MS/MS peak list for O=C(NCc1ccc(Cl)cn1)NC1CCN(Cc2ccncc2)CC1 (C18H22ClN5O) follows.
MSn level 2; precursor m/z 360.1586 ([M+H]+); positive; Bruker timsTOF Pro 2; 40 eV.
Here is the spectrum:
92.050  19 = C6H6N+
121.077  9 = C7H9N2+
126.011  57 = C6H5ClN+
139.088  8 = C7H11N2O+
143.038  22 = C6H8ClN2+
147.094  4
169.016  13 = C7H6ClN2O+
173.108  11
175.124  100 = C11H15N2+
218.129  81 = C12H16N3O+
CCS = 187.6
